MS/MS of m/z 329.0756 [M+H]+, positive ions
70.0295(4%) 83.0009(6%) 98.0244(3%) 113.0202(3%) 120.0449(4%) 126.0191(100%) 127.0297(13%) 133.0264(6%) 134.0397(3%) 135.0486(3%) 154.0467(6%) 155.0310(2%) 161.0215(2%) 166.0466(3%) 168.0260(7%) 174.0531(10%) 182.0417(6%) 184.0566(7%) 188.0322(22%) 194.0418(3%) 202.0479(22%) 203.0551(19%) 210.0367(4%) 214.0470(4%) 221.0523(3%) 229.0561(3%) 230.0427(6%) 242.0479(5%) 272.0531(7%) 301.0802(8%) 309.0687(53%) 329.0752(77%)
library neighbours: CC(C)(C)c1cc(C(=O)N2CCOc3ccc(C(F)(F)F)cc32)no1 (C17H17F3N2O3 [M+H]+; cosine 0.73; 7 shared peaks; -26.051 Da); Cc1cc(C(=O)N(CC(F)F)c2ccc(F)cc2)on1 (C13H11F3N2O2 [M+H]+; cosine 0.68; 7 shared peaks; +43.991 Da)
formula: C14H11F3N2O4
neutral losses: FH (hydrogen fluoride) to 309.0687
smiles: C(F)(F)(F)c1cccc2c1OCCN2C(=O)c1cc(OC)no1
name: 4-(3-methoxy-1,2-oxazole-5-carbonyl)-8-(trifluoromethyl)-3,4-dihydro-2H-1,4-benzoxazine
instrument: Bruker timsTOF Pro 2
collision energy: 20/40/60 eV combined
